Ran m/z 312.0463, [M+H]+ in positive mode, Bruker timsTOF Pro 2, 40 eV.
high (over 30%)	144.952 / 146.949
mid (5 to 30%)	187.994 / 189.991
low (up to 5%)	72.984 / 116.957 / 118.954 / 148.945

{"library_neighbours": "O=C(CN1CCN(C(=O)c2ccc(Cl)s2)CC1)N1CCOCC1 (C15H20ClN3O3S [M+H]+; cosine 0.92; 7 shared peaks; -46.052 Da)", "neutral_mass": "311.0383", "candidate_formulas": "C9H17ClF3NOS2 (-0.6 ppm), C14H14ClNO3S (+2.4 ppm), C8H14Cl2F3N3O2 (-8.0 ppm); 75 CHNOPSFCl formulas within 10 ppm", "formula": "C14H14ClNO3S", "fragments": "187.994 C7H7ClNOS+, 144.952 C5H2ClOS+, 116.957 C4H2ClS+", "groups": "amide; methoxy; benzene ring; thiophene; aryl chloride", "smiles": "COc1ccc(OCCNC(=O)c2ccc(Cl)s2)cc1"}
